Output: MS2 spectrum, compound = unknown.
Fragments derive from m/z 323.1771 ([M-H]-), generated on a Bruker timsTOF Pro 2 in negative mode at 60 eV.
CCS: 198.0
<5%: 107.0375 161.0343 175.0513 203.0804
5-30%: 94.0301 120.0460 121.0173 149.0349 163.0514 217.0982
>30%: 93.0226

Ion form [M-H]-; neutral M computed as 323.1771 + 1.0073 = 324.1844.
Mass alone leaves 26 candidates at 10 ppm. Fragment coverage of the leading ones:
C17H25FN2O3 -1.7 ppm, 100%
C20H24N2O2 +1.8 ppm, 100%
C15H25ClN6 +4.5 ppm, 100%
Same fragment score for C20H24N2O2 and C15H25ClN6; reported formula C20H24N2O2 (error +1.8 ppm, RDBE 10).
Explaining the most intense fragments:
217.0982 C12H13N2O2-, loss of C8H10
175.0513 C9H7N2O2-, loss of C11H16
163.0514 C8H7N2O2-, loss of C12H16
161.0343 C8H5N2O2-, loss of C12H18
149.0349 C7H5N2O2-, loss of C13H18
121.0173 C6H3NO2-, loss of C14H20N
107.0375 C6H5NO-, loss of C14H18NO
94.0301 C5H4NO-, loss of C15H19NO
93.0226 C5H3NO-, loss of C15H20NO
Assign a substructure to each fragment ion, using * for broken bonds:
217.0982 *CC1CCN(C(=O)c2ccc(O)nc2)CC1
121.0173 *C(=O)c1ccc(O)nc1
107.0375 *C(=O)c1ccc(*)nc1
94.0301 *c1ccc(O)nc1
Candidate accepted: Cc1ccc(CCC2CCN(C(=O)c3ccc(O)nc3)CC2)cc1, C20H24N2O2.
